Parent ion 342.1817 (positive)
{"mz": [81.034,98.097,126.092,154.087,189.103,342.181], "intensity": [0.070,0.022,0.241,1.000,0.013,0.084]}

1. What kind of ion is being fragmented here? [M+H]+
2. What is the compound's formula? C19H23N3O3
3. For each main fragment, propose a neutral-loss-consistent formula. 154.087 C8H12NO2+, 126.092 C7H12NO+, 81.034 C5H5O+
4. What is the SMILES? O=C1CCCCCN1CC(=O)N(Cc1cccnc1)Cc1ccco1
5. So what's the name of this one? N-[(furan-2-yl)methyl]-2-(2-oxoazepan-1-yl)-N-[(pyridin-3-yl)methyl]acetamide
6. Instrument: Bruker timsTOF Pro 2
7. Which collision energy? 20 eV
8. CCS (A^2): 178.8
